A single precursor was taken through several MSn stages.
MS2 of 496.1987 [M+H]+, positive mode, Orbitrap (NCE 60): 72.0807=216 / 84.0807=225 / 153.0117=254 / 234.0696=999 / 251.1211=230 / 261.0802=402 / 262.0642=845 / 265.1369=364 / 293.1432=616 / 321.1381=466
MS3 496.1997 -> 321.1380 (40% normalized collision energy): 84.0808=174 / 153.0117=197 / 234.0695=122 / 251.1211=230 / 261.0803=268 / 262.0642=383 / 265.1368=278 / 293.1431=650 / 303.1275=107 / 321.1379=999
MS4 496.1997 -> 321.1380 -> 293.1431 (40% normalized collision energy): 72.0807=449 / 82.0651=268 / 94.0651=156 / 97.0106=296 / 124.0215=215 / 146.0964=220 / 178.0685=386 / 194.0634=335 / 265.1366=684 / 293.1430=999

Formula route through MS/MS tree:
C23H29F3N5O2S+ -(C8H8F3N)-> C15H21N4O2S+ -(CO)-> C14H21N4OS+
Q: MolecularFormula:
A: C23H28F3N5O2S
Q: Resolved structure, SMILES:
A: CCCNC(=O)C1CCCN(c2ccc(SCC(=O)NCc3ccc(C(F)(F)F)cc3)nn2)C1
